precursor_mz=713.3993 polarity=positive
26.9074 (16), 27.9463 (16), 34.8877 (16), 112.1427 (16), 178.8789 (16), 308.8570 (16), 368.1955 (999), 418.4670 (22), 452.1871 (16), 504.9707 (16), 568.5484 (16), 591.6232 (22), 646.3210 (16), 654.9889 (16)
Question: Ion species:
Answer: [2M+Na]+
Question: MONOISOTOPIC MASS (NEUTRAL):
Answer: 345.2052
Question: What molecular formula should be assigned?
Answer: C19H27N3O3
Question: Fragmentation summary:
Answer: 368.1955 C19H27N3NaO3+
Question: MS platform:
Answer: Bruker timsTOF Pro 2
Question: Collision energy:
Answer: 20 eV
Question: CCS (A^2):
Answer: 279.3
